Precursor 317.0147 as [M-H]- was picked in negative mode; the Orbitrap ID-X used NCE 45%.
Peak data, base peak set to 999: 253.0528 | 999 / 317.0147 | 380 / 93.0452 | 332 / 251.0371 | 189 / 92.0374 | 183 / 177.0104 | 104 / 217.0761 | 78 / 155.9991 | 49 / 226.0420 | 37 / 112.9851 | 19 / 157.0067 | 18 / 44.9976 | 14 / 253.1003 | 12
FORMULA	C15H11ClN2O2S
SMILES	c1(S(=O)(=O)Nc2cccnc2)ccc(Cl)c2ccccc12
